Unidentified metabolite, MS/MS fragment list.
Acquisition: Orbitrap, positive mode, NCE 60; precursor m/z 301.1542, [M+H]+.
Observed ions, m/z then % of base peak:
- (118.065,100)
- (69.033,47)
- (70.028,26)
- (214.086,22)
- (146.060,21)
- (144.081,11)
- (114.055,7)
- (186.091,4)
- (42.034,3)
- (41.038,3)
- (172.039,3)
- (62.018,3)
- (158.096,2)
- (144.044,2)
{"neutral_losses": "C4H9NO (morpholine) to 214.086", "formula": "C17H20N2O3", "groups": "amide, benzene ring, morpholine", "smiles": "O=C(c1cccc2c1CCN2C(=O)C1CC1)N1CCOCC1"}
